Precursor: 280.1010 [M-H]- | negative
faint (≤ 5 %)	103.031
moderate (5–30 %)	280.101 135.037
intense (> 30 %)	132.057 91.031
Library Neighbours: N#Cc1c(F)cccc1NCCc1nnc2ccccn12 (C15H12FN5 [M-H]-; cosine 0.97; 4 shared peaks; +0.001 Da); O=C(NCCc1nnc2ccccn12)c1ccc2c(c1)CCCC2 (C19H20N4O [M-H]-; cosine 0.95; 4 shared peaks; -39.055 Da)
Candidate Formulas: C15H12FN5 (+2.1 ppm), C11H20FNO4S (-5.1 ppm), C11H21Cl2N3O (+7.5 ppm), C10H18F2N3O2P (-7.8 ppm); 22 CHNOPSFCl formulas within 10 ppm
Formula: C15H12FN5
Fragments: 135.037 C7H4FN2-, 132.057 C7H6N3-, 103.031 C6H3N2-
Smiles: N#Cc1ccc(NCCc2nnc3ccccn23)c(F)c1
Name: 3-fluoro-4-[(2-{[1,2,4]triazolo[4,3-a]pyridin-3-yl}ethyl)amino]benzonitrile
Instrument: Bruker timsTOF Pro 2
Collision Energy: 20/40/60 eV combined
Ccs: 163.3
